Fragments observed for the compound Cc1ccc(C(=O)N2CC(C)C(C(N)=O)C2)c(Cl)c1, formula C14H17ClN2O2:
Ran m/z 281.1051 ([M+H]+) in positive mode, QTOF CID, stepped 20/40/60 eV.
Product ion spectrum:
(153.011 | 100) (C8H6ClO+);(125.016 | 31) (C7H6Cl+);(281.106 | 12) (C14H18ClN2O2+);(89.039 | 8) (C7H5+);(99.000 | 5);(264.078 | 3) (C14H15ClNO2+);(90.046 | 3) (C7H6+)
Collision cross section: 160.8
